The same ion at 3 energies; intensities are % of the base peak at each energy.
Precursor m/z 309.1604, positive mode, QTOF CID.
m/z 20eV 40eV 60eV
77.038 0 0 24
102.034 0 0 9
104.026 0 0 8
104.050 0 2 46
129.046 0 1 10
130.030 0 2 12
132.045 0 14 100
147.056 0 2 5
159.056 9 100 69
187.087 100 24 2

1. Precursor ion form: [M+H]+
2. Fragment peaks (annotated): 187.087 C11H11N2O+, 159.056 C9H7N2O+, 130.030 C8H4NO+, 77.038 C6H5+
3. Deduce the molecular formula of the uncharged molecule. C19H20N2O2
4. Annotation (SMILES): Cc1ccc(C)c(OCCCn2ncc3ccccc3c2=O)c1
